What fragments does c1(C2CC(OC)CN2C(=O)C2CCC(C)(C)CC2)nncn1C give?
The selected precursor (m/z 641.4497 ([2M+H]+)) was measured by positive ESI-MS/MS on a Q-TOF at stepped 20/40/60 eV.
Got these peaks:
>30%:
321.2297
5-30%:
84.0561; 100.0761; 183.1250
CCS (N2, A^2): 259.4
